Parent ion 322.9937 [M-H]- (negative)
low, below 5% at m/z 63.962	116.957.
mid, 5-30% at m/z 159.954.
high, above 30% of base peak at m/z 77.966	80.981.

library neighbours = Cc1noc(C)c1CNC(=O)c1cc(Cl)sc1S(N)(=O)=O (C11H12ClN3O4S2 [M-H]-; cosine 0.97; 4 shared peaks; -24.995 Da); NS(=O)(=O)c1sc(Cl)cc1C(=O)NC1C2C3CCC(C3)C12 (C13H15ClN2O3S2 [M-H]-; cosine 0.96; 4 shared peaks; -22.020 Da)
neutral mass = 324.0005
formula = C10H13ClN2O4S2
rdbe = 5
smiles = NS(=O)(=O)c1sc(Cl)cc1C(=O)NCC1CCCO1
instrument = Bruker timsTOF Pro 2
collision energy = 60 eV
ccs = 164.9
